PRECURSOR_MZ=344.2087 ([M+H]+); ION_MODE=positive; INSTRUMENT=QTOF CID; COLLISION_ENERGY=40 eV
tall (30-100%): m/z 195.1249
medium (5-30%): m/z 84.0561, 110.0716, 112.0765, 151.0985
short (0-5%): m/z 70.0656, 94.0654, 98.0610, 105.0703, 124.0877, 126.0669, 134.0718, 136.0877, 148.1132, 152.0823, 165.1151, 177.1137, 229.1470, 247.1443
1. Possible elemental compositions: C18H25N5O2 (+1.7 ppm), C17H30ClN3O2 (-3.6 ppm), C13H26ClN9 (+4.2 ppm), C15H31F2NO3S (+6.3 ppm), C11H30FN7S2 (+7.6 ppm); 29 CHNOPSFCl formulas within 10 ppm
2. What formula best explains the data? C18H25N5O2
3. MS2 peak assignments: 195.1249 C9H15N4O+, 151.0985 C7H11N4+, 112.0765 C6H10NO+, 110.0716 C5H8N3+, 84.0561 C3H6N3+
4. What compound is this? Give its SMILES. Cc1n[nH]c(C2CN(C(C)C(=O)NCCc3ccccc3)CCO2)n1
